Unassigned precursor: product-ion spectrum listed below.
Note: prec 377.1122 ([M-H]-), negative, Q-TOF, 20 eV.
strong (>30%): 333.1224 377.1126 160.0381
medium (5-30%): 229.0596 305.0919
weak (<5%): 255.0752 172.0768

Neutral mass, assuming [M-H]-: 377.1122 + 1.0073 = 378.1195 Da.
140 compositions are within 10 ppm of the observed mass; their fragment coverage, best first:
C14H23N2O8P +0.7 ppm, 100%
C19H17F3N2O3 +0.9 ppm, 100%
C17H14N8O3 +1.6 ppm, 100%
Explained-intensity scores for C19H17F3N2O3 and C17H14N8O3 are indistinguishable; the molecular formula is C19H17F3N2O3 (+0.9 ppm, RDBE 11).
Major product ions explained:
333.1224 C18H16F3N2O-, loss of carbon dioxide (CO2)
305.0919 C16H12F3N2O-, loss of C3H4O2
255.0752 C12H10F3N2O-, loss of C7H6O2
229.0596 C10H8F3N2O-, loss of C9H8O2
160.0381 C7H5F3N-, loss of C12H11NO3
For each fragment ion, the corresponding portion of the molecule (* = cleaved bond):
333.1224 *C1CCC(c2ccccc2)N1C(=O)c1ccc(C(F)(F)F)nc1C
305.0919 *CC(c1ccccc1)N(*)C(=O)c1ccc(C(F)(F)F)nc1C
255.0752 *C1CCC(*)N1C(=O)c1ccc(C(F)(F)F)nc1C
160.0381 *c1ccc(C(F)(F)F)nc1C
This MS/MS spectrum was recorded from c1(C(F)(F)F)ccc(C(=O)N2C(C(=O)O)CCC2c2ccccc2)c(C)n1, which has the formula C19H17F3N2O3.
